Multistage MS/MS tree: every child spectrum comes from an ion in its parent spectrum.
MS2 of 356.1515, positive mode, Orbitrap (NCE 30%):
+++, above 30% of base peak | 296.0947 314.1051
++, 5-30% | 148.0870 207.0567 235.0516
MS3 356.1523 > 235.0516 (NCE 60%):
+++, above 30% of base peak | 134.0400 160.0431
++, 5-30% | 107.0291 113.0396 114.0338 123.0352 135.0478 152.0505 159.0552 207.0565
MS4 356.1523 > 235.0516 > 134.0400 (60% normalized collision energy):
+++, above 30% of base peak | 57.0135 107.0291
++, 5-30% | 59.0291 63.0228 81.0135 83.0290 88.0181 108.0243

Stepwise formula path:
C18H19FN5O2+ -(C4H12FN3)-> C14H7N2O2+
Precursor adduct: [M+H]+. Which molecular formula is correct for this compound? C18H18FN5O2. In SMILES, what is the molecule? c1cc(F)ccc1-n1ccc(=O)c(C(=O)N(c2cnn(C)c2)C(C)C)n1.
